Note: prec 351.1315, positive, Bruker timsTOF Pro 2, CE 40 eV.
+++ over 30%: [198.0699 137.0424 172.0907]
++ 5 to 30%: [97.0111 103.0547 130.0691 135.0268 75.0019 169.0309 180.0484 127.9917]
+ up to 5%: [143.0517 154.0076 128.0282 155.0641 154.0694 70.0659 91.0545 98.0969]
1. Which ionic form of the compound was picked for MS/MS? [M+H]+
2. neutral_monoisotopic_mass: 350.1235
3. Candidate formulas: C10H19ClF4N6O (-0.8 ppm), C16H22N4OS2 (+2.1 ppm), C17H23N2O2PS (+7.0 ppm), C10H22ClF3N6S (-7.2 ppm), C11H20FN6O4P (-7.3 ppm); 85 CHNOPSFCl formulas within 10 ppm
4. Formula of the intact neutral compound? C16H22N4OS2
5. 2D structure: CCC(CC)c1nnc(NC(=O)N2CCCC2c2cccs2)s1
